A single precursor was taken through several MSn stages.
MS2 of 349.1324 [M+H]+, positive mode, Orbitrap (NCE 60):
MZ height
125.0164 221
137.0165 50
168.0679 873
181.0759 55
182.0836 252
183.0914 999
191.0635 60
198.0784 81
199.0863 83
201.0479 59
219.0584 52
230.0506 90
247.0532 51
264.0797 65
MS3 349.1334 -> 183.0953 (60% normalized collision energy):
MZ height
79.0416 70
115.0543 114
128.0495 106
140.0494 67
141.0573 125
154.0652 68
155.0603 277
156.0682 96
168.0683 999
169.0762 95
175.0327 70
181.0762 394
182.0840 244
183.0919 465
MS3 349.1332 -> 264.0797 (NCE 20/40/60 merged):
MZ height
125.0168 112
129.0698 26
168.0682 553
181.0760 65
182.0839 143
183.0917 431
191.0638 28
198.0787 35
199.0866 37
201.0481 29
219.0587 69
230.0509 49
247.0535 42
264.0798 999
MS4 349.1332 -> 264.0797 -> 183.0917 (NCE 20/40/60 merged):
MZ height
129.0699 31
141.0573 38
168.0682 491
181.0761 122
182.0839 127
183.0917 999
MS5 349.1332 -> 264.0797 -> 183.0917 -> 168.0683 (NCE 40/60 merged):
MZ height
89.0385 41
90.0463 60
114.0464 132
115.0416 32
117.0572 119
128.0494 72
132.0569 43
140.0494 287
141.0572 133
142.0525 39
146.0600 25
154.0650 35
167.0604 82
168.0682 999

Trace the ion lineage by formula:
C16H21N4O3S+ -(C4H7NO)-> C12H14N3O2S+ -(H3NO2S)-> C12H11N2+ -(CH3)-> C11H8N2+
Neutral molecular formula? C16H20N4O3S
What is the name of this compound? Torasemide
Top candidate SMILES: Cc1cccc(Nc2ccncc2S(=O)(=O)NC(=O)NC(C)C)c1
